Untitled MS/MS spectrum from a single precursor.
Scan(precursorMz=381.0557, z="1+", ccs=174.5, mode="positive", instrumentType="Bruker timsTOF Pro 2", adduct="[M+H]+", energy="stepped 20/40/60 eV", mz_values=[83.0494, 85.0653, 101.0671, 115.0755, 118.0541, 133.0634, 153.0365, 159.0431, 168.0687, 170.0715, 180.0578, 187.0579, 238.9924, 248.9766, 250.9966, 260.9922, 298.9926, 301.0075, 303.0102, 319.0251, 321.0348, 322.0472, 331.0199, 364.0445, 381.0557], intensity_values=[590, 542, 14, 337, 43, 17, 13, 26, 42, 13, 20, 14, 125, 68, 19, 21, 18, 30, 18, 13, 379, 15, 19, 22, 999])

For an [M+H]+ ion, the uncharged species has mass 381.0557 - 1.0073 = 380.0484 Da.
The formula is C15H17BrN4O3 (+0.1 ppm, RDBE 9).
Peak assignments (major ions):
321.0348 C13H14BrN4O+, loss of C2H4O2
301.0075 C13H10BrN4+, loss of C2H8O3
248.9766 C9H6BrN4+, loss of C6H12O3
238.9924 C8H8BrN4+, loss of C7H10O3
115.0755 C6H11O2+, loss of C9H7BrN4O
85.0653 C5H9O+, loss of C10H9BrN4O2
83.0494 C5H7O+, loss of C10H11BrN4O2
Cleavage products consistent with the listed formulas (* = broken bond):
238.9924 *Nc1cc(Br)ccc1-n1cncn1
115.0755 *C(OC)C1CCOC1
85.0653 *C(*)C1CCOC1
83.0494 *C(*)C1CCOC1
Result: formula C15H17BrN4O3, SMILES C1OCCC1C(OC)C(=O)Nc1cc(Br)ccc1-n1cncn1
